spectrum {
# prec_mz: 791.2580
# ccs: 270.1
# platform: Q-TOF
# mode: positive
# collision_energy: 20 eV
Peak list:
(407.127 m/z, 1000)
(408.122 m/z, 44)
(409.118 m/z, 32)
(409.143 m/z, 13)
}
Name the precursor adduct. [2M+Na]+. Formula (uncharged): C17H24N2O6S. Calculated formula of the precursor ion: C34H48N4NaO12S2+.
